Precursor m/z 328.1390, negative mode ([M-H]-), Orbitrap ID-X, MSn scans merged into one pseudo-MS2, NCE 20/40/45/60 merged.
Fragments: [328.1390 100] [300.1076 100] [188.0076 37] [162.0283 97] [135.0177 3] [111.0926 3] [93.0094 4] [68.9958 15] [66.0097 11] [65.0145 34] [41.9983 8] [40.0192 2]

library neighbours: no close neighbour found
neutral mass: 329.1463
formula: C14H18F3N5O
diagnostic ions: 41.9983 = cyanate
groups: tertiary amine, urea, piperazine, pyrimidine, trifluoromethyl
smiles: O=C(Nc1cc(C(F)(F)F)ncn1)N1CCN(C2CCC2)CC1
name: 4-cyclobutyl-N-[6-(trifluoromethyl)pyrimidin-4-yl]piperazine-1-carboxamide
